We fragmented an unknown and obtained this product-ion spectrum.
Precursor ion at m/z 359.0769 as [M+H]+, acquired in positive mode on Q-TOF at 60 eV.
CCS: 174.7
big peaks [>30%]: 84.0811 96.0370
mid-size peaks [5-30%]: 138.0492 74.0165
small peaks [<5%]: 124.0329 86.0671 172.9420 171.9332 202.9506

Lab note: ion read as [M+H]+, so M = 359.0769 - 1.0073 = 358.0696 Da.
The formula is C15H20BrFN2O2 (+1.1 ppm, RDBE 6).
Annotated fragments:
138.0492 C8H7FO+, loss of C7H14BrN2O
124.0329 C7H5FO+, loss of C8H16BrN2O
96.0370 C6H5F+, loss of C9H16BrN2O2
84.0811 C5H10N+, loss of C10H11BrFNO2; tetrahydropyridinium (piperidine type)
Annotated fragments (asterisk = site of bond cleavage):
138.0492 *CCOc1ccc(*)cc1F
124.0329 *COc1ccc(*)cc1F
96.0370 *c1ccc(*)c(F)c1
84.0811 *C1CCNCC1
Assigned: 3-(4-bromo-2-fluorophenoxy)-N-methyl-N-(piperidin-4-yl)propanamide / C15H20BrFN2O2 / N1CCC(N(C)C(=O)CCOc2ccc(Br)cc2F)CC1
